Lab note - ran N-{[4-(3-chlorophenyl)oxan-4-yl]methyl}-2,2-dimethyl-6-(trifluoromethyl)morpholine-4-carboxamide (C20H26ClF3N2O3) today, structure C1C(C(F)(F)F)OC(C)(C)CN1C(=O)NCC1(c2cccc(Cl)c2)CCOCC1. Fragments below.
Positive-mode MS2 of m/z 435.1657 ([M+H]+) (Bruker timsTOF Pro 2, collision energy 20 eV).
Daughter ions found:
strong (>30%): 184.095 [C7H13F3NO+] 435.166 [C20H27ClF3N2O3+]
medium (5-30%): 191.063 [C7H9F2N2O2+] 209.074 210.075 [C8H11F3NO2+] 252.079 [C13H15ClNO2+]
weak (<5%): 156.028 [C4H5F3NO2+] 163.031 [C10H8Cl+] 227.101
CCS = 197.6
